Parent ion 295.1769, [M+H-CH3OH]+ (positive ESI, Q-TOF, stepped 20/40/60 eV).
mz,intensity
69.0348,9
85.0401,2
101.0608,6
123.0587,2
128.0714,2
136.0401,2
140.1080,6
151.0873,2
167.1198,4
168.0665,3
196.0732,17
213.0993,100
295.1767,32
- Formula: C15H26N4O4
- SMILES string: CCC(CC)(CNC(=O)c1cn(C2COCC2OC)nn1)OC
